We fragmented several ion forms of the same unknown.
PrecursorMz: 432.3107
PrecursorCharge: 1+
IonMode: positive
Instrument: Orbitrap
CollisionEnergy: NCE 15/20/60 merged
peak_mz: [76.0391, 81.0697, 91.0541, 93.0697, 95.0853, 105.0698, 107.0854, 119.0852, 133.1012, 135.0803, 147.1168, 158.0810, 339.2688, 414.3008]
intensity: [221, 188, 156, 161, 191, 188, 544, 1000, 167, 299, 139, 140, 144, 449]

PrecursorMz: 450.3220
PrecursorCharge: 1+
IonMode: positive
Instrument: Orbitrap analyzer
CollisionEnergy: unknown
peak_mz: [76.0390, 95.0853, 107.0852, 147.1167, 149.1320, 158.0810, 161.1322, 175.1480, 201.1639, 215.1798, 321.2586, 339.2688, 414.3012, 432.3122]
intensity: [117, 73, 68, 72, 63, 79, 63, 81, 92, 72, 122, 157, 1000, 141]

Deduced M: 449.3140 from 432.3107 as [M+H-H2O]+; 449.3147 from 450.3220 as [M+H]+.
FORMULA: C26H43NO5
FRAGMENTS: from the [M+H]+ precursor, 432.3122 C26H42NO4+, 414.3012 C26H40NO3+, 339.2688 C24H35O+, 321.2586 C24H33+, 76.0390 C2H6NO2+
CLASS: Bile acids, alcohols and derivatives
NP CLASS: Terpenoids; Steroids
SMILES: O=C(O)CNC(=O)CCC(C)C1CCC2C3C(O)CC4CC(O)CCC4(C)C3CCC12C
MAIN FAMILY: Hominidae
